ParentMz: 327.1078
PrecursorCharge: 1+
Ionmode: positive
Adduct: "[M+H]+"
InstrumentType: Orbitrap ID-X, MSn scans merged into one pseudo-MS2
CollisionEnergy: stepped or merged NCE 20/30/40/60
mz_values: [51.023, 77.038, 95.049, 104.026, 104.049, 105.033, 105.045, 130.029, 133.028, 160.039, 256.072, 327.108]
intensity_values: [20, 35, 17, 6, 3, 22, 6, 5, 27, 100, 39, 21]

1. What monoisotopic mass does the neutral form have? 326.1015
2. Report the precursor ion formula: C16H15N4O4+
3. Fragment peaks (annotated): 256.072 C13H10N3O3+, 160.039 C9H6NO2+, 133.028 C8H5O2+, 130.029 C8H4NO+, 105.045 C6H5N2+, 105.033 C7H5O+, 104.026 C7H4O+, 77.038 C6H5+
4. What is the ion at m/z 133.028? C8H5O2+
5. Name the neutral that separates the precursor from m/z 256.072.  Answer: C3H5NO
6. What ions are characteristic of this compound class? 105.033 = benzoyl, 77.038 = phenyl
7. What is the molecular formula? C16H14N4O4
8. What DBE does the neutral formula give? 12
9. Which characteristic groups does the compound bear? amide, imide, benzene ring
10. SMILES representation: CC(=O)N1CC(c2nc(CN3C(=O)c4ccccc4C3=O)no2)C1
